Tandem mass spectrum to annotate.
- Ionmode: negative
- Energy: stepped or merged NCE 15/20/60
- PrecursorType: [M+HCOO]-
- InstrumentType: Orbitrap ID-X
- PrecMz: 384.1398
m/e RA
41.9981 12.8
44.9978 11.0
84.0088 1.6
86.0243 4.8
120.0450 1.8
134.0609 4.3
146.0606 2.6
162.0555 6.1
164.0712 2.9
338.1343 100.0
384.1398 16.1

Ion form [M+HCOO]-; neutral M computed as 384.1398 - 44.9982 = 339.1416.
At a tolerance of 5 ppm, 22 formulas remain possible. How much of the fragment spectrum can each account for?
C14H16F3N7 -1.0 ppm, 100%
C16H19F6N -1.7 ppm, 100%
C15H21N3O6 -4.2 ppm, 100%
The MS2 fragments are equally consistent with C15H21N3O6 and with C14H16F3N7; C15H21N3O6 is the formula (-4.2 ppm, RDBE 7).
Candidate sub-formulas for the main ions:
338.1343 C15H20N3O6-, loss of formic acid from the adduct (CH2O2)
162.0555 C9H8NO2-, loss of C7H14N2O6
134.0609 C8H8NO-, loss of C8H14N2O7
86.0243 C3H4NO2-, loss of C13H18N2O6
41.9981 CNO-, loss of C15H22N2O7; cyanate
Based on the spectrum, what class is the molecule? Benzenoids > Benzene and substituted derivatives > Benzoic acids and derivatives
In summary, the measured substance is O=C(NCCO)c1cc(C(=O)NCCO)cc(C(=O)NCCO)c1, of composition C15H21N3O6.
